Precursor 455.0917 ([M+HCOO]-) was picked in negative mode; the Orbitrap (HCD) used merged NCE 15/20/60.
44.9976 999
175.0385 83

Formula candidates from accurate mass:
C21H18N2O5S (-0.4 ppm), C14H23F4O5PS (-1.2 ppm), C10H14F3N10O3P (-1.2 ppm), C14H24ClN4O4PS (-2.3 ppm), C13H22F3O9P (-4.5 ppm); 125 CHNOPSFCl formulas within 5 ppm
Which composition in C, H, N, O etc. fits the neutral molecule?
C21H18N2O5S
Which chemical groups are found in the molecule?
methoxy, thioether, benzene ring
Q: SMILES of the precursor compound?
COc1cccc(-c2nnc(SCCOc3ccc4c(C)cc(=O)oc4c3)o2)c1
